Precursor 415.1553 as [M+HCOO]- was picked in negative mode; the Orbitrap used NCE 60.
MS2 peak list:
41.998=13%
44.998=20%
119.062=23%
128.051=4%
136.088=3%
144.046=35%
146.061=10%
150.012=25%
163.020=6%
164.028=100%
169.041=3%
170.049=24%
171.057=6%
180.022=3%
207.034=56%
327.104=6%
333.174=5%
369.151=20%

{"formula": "C20H23ClN4O", "smiles": "O=C(Cc1c[nH]c2cccc(Cl)c12)NC1CCCc2cn(C(C)C)nc21"}
